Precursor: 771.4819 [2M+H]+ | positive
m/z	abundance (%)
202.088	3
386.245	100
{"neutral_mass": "385.2365", "formula": "C22H31N3O3", "fragments": "386.245 C22H32N3O3+", "name": "1-(2-methoxyethyl)-3-{4-[(morpholin-4-yl)methyl]piperidine-1-carbonyl}-1H-indole", "smiles": "C1CN(C(=O)c2cn(CCOC)c3ccccc23)CCC1CN1CCOCC1", "instrument": "Bruker timsTOF Pro 2", "collision_energy": "20 eV", "ccs": "280.1"}
